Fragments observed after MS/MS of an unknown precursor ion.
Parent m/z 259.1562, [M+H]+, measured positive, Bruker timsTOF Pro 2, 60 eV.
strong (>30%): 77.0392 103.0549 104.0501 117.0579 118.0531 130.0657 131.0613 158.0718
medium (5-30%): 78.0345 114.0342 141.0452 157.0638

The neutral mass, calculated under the [M+H]+ assumption, is 259.1562 - 1.0073 = 258.1489 Da.
Candidates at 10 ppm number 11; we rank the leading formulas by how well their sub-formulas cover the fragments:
C14H18N4O +3.3 ppm, 100%
C7H15FN10 +9.3 ppm, 100%
C11H19FN4O2 -1.1 ppm, 26%
C12H23N2O2P -3.1 ppm, 26%
C11H22N4OS -9.7 ppm, 18%
In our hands C14H18N4O and C7H15FN10 covered the product ions equally; we went with C14H18N4O (+3.3 ppm, RDBE 8).
Product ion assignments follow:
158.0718 C9H8N3+, loss of C5H11NO
141.0452 C9H5N2+, loss of C5H14N2O
131.0613 C8H7N2+, loss of C6H12N2O
118.0531 C7H6N2+, loss of C7H13N2O
78.0345 C5H4N+, loss of C9H15N3O
Annotation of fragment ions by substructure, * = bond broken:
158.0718 *Cc1c[nH]nc1-c1cccnc1
78.0345 *c1cccnc1
Final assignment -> [(oxolan-3-yl)methyl]({[3-(pyridin-3-yl)-1H-pyrazol-4-yl]methyl})amine, C14H18N4O, c1cncc(-c2n[nH]cc2CNCC2CCOC2)c1
